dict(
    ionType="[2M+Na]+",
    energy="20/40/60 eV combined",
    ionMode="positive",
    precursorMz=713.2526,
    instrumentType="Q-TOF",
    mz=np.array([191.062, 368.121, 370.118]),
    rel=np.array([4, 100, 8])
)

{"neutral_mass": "345.1311", "formula": "C18H20FN3OS", "name": "1-[cyclopropyl(4-methyl-1,3-thiazol-2-yl)methyl]-3-[1-(3-fluorophenyl)cyclopropyl]urea", "smiles": "Cc1csc(C(NC(=O)NC2(c3cccc(F)c3)CC2)C2CC2)n1"}
